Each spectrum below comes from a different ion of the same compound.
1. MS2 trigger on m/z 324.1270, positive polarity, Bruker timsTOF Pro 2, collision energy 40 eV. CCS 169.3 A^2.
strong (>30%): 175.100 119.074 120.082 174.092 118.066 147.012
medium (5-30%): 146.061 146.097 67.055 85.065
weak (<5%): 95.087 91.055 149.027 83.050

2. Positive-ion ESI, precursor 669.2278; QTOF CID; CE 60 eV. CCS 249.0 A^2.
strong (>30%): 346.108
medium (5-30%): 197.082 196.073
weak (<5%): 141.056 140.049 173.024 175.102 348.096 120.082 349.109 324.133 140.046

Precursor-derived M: 323.1197 from 324.1270 as [M+H]+, 323.1193 from 669.2278 as [2M+Na]+.
formula	C16H21NO4S
fragments	from the [M+H]+ precursor, 175.100 C11H13NO+, 174.092 C11H12NO+, 120.082 C8H10N+, 119.074 C8H9N+, 118.066 C8H8N+
smiles	CC(C(=O)N1CCc2ccccc21)S(=O)(=O)CC1CCCO1
